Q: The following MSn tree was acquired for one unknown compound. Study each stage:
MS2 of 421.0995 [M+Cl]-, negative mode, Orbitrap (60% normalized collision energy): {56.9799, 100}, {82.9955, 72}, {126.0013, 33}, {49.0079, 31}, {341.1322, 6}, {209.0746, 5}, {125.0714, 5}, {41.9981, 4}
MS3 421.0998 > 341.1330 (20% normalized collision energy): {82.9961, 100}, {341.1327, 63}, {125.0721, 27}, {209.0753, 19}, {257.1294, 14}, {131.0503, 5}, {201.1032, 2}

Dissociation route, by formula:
C20H22ClN2O4S- -(CHClO2)-> C19H21N2O2S-
Best-fit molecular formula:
C20H22N2O4S
Identify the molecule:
5-{[1-(3-phenylpropanoyl)piperidin-4-yl]carbamoyl}thiophene-2-carboxylic acid
Q: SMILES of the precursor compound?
O=C(O)c1ccc(C(=O)NC2CCN(C(=O)CCc3ccccc3)CC2)s1
